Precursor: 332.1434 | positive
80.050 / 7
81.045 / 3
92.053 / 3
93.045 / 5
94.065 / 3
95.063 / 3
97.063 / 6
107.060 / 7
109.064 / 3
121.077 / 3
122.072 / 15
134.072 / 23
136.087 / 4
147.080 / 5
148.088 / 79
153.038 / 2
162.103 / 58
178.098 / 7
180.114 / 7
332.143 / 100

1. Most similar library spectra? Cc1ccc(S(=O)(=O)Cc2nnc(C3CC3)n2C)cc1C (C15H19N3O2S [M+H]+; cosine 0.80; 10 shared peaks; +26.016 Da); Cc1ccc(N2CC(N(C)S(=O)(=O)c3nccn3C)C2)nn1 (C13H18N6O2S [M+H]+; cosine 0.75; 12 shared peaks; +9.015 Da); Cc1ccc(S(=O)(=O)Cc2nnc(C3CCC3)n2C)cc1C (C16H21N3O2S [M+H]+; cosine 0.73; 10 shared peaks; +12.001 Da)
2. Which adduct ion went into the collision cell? [M+H]+
3. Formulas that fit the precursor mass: C17H21N3O2S (+2.0 ppm), C12H16F3N7O (-2.2 ppm), C13H25Cl2F2N3 (-9.8 ppm); 53 CHNOPSFCl formulas within 10 ppm
4. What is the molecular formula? C17H21N3O2S
5. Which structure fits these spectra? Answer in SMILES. Cc1ccc(S(=O)(=O)Cc2nnc(C3CC3)n2C2CC2)c(C)c1
6. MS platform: Bruker timsTOF Pro 2
7. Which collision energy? stepped 20/40/60 eV
8. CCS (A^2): 176.7
